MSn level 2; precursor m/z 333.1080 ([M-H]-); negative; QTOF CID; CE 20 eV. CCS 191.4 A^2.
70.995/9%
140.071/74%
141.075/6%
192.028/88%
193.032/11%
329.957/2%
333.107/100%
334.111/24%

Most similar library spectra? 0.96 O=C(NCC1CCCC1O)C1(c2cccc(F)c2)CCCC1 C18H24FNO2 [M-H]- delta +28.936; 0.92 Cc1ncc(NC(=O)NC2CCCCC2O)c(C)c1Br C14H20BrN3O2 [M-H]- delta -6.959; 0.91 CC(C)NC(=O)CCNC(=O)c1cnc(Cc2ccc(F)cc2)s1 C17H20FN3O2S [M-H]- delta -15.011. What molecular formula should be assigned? C17H19FN2O2S. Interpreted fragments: 192.028 C10H7FNS-; 140.071 C7H10NO2-. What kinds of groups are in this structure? amide, alcohol, benzene ring, thiazole, aryl fluoride. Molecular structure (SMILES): Cc1nc(-c2ccc(F)cc2)sc1C(=O)NC1(CO)CCCC1. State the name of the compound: 2-(4-fluorophenyl)-N-[1-(hydroxymethyl)cyclopentyl]-4-methyl-1,3-thiazole-5-carboxamide.
